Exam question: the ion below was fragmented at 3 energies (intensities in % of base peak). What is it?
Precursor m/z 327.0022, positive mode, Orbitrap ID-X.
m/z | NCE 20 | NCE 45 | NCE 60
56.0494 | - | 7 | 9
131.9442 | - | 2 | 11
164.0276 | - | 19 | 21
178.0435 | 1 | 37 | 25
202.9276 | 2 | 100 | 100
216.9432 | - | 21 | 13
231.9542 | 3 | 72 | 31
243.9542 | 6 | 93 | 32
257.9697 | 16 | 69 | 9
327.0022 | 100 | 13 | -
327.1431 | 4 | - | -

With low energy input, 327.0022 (C10H12BrN6S+) is the prominent product ion; with high energy input, 202.9276 (C5H4BrN2S+) is.
ADDUCT	[M+H]+
FRAGMENTS	257.9697 C8H9BrN3S+; 243.9542 C7H7BrN3S+; 231.9542 C6H7BrN3S+; 216.9432 C6H6BrN2S+; 202.9276 C5H4BrN2S+; 178.0435 C8H8N3S+; 164.0276 C7H6N3S+
FORMULA	C10H11BrN6S
SMILES	CSc1ncc(Br)c(N2CC(n3nccn3)C2)n1
NAME	5-bromo-2-(methylsulfanyl)-4-[3-(2H-1,2,3-triazol-2-yl)azetidin-1-yl]pyrimidine
